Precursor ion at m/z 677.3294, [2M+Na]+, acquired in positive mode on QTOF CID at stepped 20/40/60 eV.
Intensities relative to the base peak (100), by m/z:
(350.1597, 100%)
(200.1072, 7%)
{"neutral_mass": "327.1695", "formula": "C17H21N5O2", "name": "N-[3-(methoxymethyl)-1H-1,2,4-triazol-5-yl]-1-(2-methylpropyl)-1H-indole-3-carboxamide", "smiles": "c1ccc2c(c1)c(C(=O)Nc1nc(COC)n[nH]1)cn2CC(C)C"}
